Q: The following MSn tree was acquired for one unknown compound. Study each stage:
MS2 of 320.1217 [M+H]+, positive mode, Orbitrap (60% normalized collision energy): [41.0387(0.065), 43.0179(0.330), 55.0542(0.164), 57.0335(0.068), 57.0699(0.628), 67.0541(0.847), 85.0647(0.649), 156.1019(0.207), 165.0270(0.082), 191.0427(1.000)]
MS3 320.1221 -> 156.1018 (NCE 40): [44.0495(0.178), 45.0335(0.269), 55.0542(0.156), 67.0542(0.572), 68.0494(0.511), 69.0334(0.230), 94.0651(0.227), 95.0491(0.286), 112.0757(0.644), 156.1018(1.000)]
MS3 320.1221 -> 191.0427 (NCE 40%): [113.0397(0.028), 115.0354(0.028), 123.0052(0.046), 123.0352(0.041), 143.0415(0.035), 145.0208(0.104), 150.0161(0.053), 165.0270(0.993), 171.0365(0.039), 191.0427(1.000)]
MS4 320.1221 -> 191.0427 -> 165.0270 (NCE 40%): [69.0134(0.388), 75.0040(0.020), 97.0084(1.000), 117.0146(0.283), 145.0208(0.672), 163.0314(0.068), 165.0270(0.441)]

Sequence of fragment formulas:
C13H17F3N3O3+ -(C5H3F3N2O)-> C8H14NO2+
C13H17F3N3O3+ -(C6H11NO2)-> C7H6F3N2O+ -(C2H2)-> C5H4F3N2O+
formula: C13H16F3N3O3
smiles: FC(F)(F)c1ccc(=O)n(CCNC(=O)C2CCOCC2)n1
